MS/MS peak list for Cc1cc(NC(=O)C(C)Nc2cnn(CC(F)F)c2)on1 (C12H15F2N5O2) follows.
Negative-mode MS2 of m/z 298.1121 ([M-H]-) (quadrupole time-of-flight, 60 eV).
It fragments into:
mz,intensity
65.0148,4
70.0294,6
78.0353,5
80.0513,4
81.0323,13
81.0456,25
92.0248,9
92.0276,4
94.0441,5
97.0403,29
97.0442,6
105.0450,12
106.0407,14
107.0478,19
107.0516,7
108.0564,100
134.0363,8
137.0502,5
172.0693,5
200.0639,4
